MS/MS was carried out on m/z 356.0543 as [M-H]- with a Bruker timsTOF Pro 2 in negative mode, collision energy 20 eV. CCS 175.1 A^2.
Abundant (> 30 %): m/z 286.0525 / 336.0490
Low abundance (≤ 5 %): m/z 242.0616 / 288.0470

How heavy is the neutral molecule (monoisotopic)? 357.0624. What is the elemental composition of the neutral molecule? C16H11F4NO4. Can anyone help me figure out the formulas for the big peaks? 336.0490 C16H9F3NO4-; 286.0525 C15H9FNO4-. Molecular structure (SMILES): COC(=O)c1cc(NC(=O)c2ccccc2OC(F)F)c(F)cc1F. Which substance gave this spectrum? methyl 5-[2-(difluoromethoxy)benzamido]-2,4-difluorobenzoate.
